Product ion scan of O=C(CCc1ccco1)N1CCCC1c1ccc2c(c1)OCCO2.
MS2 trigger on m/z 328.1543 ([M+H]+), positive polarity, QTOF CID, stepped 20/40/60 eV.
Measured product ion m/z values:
**BIG PEAKS (>30%)** 189.0915; 328.1550
**MID-SIZE PEAKS (5-30%)** 70.0652; 81.0334; 115.0546; 117.0701; 118.0416; 145.0651; 149.0602; 174.0681; 192.1026; 206.1180
